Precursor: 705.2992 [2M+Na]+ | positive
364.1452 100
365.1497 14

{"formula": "C19H23N3OS", "precursor_ion": "C38H46N6NaO2S2+", "fragments": "364.1452 C19H23N3NaOS+", "instrument": "Bruker timsTOF Pro 2", "collision_energy": "20/40/60 eV combined", "ccs": "284.5"}
